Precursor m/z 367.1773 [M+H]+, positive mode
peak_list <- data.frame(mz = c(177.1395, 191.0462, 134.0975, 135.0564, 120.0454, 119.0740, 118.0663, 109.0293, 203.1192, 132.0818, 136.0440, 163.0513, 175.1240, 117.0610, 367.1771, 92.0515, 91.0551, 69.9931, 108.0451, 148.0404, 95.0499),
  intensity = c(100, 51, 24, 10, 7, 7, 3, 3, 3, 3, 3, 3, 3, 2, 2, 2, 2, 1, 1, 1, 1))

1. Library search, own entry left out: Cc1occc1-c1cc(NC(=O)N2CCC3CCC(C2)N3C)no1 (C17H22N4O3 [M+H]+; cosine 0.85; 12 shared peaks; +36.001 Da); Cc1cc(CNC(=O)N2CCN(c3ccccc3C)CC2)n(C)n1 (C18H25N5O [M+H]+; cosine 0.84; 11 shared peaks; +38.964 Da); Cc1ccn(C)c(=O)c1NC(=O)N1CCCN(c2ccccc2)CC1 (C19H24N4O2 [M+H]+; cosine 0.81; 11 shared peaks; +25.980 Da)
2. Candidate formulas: C20H22N4O3 (+2.3 ppm), C16H27FO8 (+2.8 ppm), C10H20F6N8 (-4.1 ppm); 62 CHNOPSFCl formulas within 10 ppm
3. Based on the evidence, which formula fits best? C20H22N4O3
4. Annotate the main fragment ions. 203.1192 C12H15N2O+; 191.0462 C9H7N2O3+; 177.1395 C11H17N2+; 135.0564 C7H7N2O+; 134.0975 C9H12N+; 120.0454 C7H6NO+; 119.0740 C8H9N+; 118.0663 C8H8N+
5. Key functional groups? aniline nitrogen, urea, benzene ring, piperazine, furan
6. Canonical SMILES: Cc1ccccc1N1CCN(C(=O)Nc2cc(-c3ccoc3C)on2)CC1
7. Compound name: N-[5-(2-methylfuran-3-yl)-1,2-oxazol-3-yl]-4-(2-methylphenyl)piperazine-1-carboxamide
8. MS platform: Bruker timsTOF Pro 2
9. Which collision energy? 20/40/60 eV combined
10. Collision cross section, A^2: 186.4
